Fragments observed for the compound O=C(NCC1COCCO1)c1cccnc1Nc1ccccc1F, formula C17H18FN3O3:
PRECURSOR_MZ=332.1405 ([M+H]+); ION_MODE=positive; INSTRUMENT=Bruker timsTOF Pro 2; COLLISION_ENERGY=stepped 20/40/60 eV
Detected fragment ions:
140.050 = 8
167.061 = 11
186.060 = 3
187.067 = 3
195.056 = 4
215.063 = 100
332.141 = 52
